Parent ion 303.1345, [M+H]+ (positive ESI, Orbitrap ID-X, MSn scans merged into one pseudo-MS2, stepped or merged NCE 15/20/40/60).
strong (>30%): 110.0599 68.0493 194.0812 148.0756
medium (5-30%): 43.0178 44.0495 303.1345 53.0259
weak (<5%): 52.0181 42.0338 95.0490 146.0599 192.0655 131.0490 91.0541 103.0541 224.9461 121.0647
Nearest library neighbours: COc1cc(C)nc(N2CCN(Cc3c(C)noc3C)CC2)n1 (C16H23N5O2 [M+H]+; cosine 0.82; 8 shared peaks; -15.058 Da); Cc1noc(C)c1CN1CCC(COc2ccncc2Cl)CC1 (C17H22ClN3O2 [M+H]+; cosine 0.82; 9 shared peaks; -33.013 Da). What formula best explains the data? C16H18N2O4. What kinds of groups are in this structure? carboxylic acid; tertiary amine; benzene ring. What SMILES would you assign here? Cc1noc(C)c1CN1CCOc2ccccc2C1C(=O)O.
